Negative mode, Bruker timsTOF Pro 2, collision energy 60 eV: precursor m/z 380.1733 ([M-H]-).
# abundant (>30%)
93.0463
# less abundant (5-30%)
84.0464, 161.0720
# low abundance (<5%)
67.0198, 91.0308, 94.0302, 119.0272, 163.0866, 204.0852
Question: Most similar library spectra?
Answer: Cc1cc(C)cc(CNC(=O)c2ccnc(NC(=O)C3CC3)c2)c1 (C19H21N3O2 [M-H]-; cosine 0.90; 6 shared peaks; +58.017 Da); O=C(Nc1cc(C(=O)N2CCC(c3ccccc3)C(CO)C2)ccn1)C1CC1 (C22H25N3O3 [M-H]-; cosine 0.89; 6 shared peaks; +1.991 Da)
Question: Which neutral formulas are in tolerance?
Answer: C14H28ClF4N3O2 (-0.1 ppm), C13H29ClN7O2P (-0.8 ppm), C20H23N5O3 (+1.3 ppm); 59 CHNOPSFCl formulas within 10 ppm
Question: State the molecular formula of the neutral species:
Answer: C20H23N5O3
Question: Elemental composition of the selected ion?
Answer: C20H22N5O3-
Question: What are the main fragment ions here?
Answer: 161.0720 C9H9N2O-, 93.0463 C5H5N2-, 84.0464 C4H6NO-
Question: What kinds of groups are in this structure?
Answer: amide; urea; benzene ring; pyridine
Question: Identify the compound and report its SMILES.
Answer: CN(C)C(=O)Nc1ccc(CNC(=O)c2ccnc(NC(=O)C3CC3)c2)cc1
